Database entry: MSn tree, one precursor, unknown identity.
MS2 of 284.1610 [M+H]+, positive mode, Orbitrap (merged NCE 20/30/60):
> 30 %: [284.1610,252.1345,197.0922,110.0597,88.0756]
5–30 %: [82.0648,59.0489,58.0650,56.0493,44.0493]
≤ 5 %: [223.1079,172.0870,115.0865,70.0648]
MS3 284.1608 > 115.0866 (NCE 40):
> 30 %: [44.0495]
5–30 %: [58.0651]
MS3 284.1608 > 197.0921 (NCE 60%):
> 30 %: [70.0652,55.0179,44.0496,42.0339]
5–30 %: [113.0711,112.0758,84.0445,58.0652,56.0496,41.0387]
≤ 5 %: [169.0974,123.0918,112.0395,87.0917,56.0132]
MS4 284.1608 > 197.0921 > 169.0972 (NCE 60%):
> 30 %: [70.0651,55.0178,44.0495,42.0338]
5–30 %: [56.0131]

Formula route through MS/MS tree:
C13H22N3O4+ -(C8H11NO3)-> C5H11N2O+
C13H22N3O4+ -(C4H9NO)-> C9H13N2O3+ -(CO)-> C8H13N2O2+
1. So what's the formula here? C13H21N3O4
2. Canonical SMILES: COCCN1CC(C(=O)N2CCCNC(=O)C2)CC1=O
